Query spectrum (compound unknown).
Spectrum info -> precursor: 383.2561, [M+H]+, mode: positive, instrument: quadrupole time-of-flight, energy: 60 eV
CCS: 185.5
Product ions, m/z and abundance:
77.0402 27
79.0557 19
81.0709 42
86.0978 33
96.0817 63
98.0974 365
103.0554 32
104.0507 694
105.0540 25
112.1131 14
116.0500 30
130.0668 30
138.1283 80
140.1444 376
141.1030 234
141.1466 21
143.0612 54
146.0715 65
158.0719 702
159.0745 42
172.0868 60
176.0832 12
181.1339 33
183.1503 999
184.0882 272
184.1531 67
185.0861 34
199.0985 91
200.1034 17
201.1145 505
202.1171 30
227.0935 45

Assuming [M+H]+, subtracting the adduct gives 383.2561 - 1.0073 = 382.2488 Da for the neutral.
At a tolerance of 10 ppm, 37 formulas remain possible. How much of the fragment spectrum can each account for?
C21H30N6O +1.9 ppm, 97%
C13H34N8O3S +3.6 ppm, 72%
C20H34N2O5 +5.4 ppm, 74%
C21H35FN2OS +8.9 ppm, 89%
C15H35FN6O2S -9.9 ppm, 74%
We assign C21H30N6O, which fits the MS/MS peaks best (+1.9 ppm; RDBE = 10).
Proposed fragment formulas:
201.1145 C11H13N4+, loss of C10H18N2O
184.0882 C11H10N3+, loss of C10H21N3O
183.1503 C10H19N2O+, loss of C11H12N4
158.0719 C9H8N3+, loss of C12H23N3O
141.1030 C7H13N2O+, loss of C14H18N4
140.1444 C9H18N+, loss of C12H13N5O
98.0974 C6H12N+, loss of C15H19N5O
Annotated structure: 3-phenyl-N-[(1-propylpiperidin-4-yl)methyl]-5H,6H,7H,8H-[1,2,4]triazolo[4,3-a]pyrazine-7-carboxamide (C21H30N6O), C1CN(CCC)CCC1CNC(=O)N1CCn2c(nnc2-c2ccccc2)C1
